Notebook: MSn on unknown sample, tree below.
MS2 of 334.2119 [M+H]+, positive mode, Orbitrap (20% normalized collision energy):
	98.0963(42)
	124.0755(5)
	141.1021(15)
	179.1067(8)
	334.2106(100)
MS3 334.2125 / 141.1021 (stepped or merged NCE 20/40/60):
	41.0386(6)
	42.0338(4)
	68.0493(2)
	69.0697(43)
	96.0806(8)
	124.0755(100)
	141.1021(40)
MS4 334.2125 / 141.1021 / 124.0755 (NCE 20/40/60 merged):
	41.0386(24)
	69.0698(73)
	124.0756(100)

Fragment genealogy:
C18H28N3O3+, minus C11H15NO2 gives C7H13N2O+, minus H3N gives C7H10NO+
Question: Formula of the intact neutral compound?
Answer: C18H27N3O3
Question: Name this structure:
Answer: N'-(3,4-diethoxybenzylidene)-2-(1-piperidinyl)acetohydrazide
Question: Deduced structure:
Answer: C1CCCN(CC(=O)NN=Cc2ccc(OCC)c(OCC)c2)C1
